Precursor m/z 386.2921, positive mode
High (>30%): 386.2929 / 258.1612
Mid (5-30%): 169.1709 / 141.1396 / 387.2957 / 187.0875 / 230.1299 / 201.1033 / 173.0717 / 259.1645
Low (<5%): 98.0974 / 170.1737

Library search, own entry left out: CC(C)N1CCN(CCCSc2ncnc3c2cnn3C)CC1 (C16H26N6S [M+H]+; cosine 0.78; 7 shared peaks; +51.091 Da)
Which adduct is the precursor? [M+H]+
Mass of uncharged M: 385.2842
Give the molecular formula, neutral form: C22H35N5O
What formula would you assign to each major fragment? 258.1612 C15H20N3O+, 230.1299 C13H16N3O+, 201.1033 C12H13N2O+, 187.0875 C11H11N2O+, 173.0717 C10H9N2O+, 169.1709 C10H21N2+, 141.1396 C8H17N2+, 98.0974 C6H12N+
Groups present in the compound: tertiary amine, benzene ring, piperidine, piperazine, imidazole
In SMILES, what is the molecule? CC(C)N1CCN(CCCN2CCC(n3c(=O)[nH]c4ccccc43)CC2)CC1
Instrument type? Bruker timsTOF Pro 2
Collision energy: stepped 20/40/60 eV
Collision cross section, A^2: 194.1
